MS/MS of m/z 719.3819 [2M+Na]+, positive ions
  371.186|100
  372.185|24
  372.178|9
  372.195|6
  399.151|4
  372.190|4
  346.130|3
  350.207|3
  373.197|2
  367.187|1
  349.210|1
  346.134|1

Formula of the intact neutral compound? C21H24N4O
MS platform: Bruker timsTOF Pro 2
Collision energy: 20 eV
CCS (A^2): 264.1
